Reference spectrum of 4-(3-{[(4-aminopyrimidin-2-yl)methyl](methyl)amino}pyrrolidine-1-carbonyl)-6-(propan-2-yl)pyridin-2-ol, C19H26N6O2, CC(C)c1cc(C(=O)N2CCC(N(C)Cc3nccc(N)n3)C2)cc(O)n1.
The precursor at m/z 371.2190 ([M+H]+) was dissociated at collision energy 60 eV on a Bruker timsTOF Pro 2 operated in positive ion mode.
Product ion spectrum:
67.055(241);
70.065(152);
77.039(324);
91.055(443);
93.058(203);
93.070(467);
94.066(112);
96.056(1000);
108.081(364);
109.064(177);
112.076(223);
123.067(369);
136.076(666);
137.083(388);
139.098(120);
164.071(470)
CCS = 194.2
